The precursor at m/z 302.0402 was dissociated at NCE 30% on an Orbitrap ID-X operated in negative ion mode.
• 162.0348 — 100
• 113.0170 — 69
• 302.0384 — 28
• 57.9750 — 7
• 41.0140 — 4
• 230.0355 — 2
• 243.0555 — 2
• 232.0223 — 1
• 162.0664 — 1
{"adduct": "[M-H]-", "formula": "C14H10FN3O2S", "precursor_ion": "C14H9FN3O2S-", "smiles": "c1[nH]c2c(F)cccc2c(=O)c1C(=O)Nc1ncc(C)s1"}
